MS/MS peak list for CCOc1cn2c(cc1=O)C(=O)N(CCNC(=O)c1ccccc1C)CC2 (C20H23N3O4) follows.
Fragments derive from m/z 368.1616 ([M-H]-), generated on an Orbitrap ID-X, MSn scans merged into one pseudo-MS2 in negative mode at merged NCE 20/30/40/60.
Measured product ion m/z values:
strong (>30%): 81.0220 [C4H3NO-] 109.0170 [C5H3NO2-] 110.0248 [C5H4NO2-] 178.0382 [C8H6N2O3-] 179.0460 [C8H7N2O3-] 207.0768 [C10H11N2O3-] 368.1610 [C20H22N3O4-]
medium (5-30%): 41.9983 [CNO-] 82.0298 [C4H4NO-] 150.0435 [C7H6N2O2-] 339.1218 [C18H17N3O4-] 340.1296 [C18H18N3O4-]
